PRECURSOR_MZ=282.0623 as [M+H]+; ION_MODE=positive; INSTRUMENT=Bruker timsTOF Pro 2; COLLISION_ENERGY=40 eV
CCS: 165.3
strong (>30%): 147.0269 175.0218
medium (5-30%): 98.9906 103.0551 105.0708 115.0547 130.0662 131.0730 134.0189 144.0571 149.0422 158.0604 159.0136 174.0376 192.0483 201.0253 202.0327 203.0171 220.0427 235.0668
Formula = C13H15NO2S2
Fragments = 235.0668 C12H13NO2S+; 220.0427 C11H10NO2S+; 202.0327 C11H8NOS+; 175.0218 C10H7OS+; 174.0376 C10H8NS+
Smiles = c1(-c2cccc(CSC)c2)c(OC)nsc1CO
